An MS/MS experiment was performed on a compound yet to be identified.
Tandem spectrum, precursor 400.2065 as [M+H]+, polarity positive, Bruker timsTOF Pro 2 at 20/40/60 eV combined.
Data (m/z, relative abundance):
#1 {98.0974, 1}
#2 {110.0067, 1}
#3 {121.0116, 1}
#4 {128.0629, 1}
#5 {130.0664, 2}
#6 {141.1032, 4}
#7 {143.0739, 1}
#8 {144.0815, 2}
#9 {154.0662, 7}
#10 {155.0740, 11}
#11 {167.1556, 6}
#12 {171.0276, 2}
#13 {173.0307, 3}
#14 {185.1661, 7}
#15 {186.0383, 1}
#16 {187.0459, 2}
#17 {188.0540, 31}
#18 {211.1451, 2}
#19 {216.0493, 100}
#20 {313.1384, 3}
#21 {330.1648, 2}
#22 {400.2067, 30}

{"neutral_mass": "399.1980", "precursor_ion": "C22H30N3O2S+", "fragments": "216.0493 C12H10NOS+; 188.0540 C11H10NS+; 185.1661 C10H21N2O+; 167.1556 C10H19N2+; 141.1032 C7H13N2O+", "formula": "C22H29N3O2S", "groups": "amide, piperidine, thiophene", "smiles": "CC(C)C(=O)NCC1CCCN(C(=O)c2c(-n3cccc3)sc3c2CCC3)C1"}
